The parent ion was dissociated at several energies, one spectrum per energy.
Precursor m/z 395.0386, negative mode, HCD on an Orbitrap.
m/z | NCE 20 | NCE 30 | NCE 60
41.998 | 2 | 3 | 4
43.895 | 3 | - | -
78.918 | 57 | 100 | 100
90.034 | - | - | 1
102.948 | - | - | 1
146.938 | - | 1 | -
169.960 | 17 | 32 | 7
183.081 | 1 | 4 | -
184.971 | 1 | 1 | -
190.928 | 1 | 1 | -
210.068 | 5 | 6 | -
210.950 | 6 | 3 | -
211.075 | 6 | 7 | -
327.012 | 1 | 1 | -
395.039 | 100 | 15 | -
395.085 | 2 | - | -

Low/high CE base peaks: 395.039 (C20H16BrN2O2-) / 78.918 (Br-).
Selected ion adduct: [M-H]-
Major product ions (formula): 169.960 C6H5BrN-, 78.918 Br-
What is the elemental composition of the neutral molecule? C20H17BrN2O2
Structural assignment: O=C(NNc1ccccc1Br)C(O)(c1ccccc1)c1ccccc1
